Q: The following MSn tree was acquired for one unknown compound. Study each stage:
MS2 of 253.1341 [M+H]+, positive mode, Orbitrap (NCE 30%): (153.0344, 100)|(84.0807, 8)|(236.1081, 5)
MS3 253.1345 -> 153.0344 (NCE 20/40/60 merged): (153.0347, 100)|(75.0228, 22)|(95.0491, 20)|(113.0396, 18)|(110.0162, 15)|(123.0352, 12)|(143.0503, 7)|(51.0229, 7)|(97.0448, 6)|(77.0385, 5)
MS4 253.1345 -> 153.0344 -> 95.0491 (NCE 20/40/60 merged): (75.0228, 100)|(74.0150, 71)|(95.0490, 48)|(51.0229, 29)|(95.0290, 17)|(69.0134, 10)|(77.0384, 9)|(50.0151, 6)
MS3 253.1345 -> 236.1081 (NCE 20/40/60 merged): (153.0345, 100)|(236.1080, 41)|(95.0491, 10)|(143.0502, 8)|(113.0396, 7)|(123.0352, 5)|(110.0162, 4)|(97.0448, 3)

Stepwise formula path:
C13H18FN2O2+ -(C5H12N2)-> C8H6FO2+
C13H18FN2O2+ -(H3N)-> C13H15FNO2+
Molecular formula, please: C13H17FN2O2. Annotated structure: Fc1cc(C(=O)NCC2(CN)CC2)ccc1OC.
